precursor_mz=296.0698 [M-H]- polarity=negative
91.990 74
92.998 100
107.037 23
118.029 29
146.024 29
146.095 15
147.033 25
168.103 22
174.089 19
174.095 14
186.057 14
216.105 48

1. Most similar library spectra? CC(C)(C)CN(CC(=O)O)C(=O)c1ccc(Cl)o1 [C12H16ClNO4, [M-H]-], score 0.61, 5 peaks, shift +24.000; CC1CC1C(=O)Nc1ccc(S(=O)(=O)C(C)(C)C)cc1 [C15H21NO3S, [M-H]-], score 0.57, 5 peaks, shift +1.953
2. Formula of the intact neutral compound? C14H16ClNO4
3. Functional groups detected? carboxylic acid, amide, pyrrolidine, furan, aryl chloride
4. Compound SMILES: O=C(O)C1CC2CCCCC2N1C(=O)c1ccc(Cl)o1
5. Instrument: Bruker timsTOF Pro 2
6. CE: 60 eV
7. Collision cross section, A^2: 169.3
